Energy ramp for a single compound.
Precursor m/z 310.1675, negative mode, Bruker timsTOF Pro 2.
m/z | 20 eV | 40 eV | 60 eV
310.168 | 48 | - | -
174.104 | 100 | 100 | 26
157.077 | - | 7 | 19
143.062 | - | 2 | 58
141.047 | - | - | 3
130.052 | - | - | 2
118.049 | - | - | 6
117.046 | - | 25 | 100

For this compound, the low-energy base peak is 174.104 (C10H12N3-) and the high-energy base peak is 117.046 (C7H5N2-).
How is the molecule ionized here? [M-H]-. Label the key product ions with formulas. 174.104 C10H12N3-; 157.077 C10H9N2-; 143.062 C9H7N2-; 117.046 C7H5N2-. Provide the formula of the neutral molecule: C17H21N5O. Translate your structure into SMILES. CCC(NC(=O)Cc1c(C)n[nH]c1C)c1nc2ccccc2[nH]1. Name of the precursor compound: N-[1-(1H-1,3-benzodiazol-2-yl)propyl]-2-(3,5-dimethyl-1H-pyrazol-4-yl)acetamide.
